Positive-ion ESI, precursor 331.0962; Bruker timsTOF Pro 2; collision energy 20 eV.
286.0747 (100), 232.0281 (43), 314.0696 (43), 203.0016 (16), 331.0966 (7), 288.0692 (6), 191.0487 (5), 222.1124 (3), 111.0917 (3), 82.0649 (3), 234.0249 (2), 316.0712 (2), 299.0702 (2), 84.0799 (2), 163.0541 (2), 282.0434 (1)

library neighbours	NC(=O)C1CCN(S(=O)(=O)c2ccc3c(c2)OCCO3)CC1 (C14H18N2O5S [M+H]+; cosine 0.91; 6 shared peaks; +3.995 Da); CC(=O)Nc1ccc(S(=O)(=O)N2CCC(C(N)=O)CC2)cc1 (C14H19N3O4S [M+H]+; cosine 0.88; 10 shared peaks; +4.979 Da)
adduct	[M+H]+
formula	C13H18N2O6S
smiles	c1(S(=O)(=O)N2CCC(C(N)=O)CC2)cc(C(=O)OC)oc1C
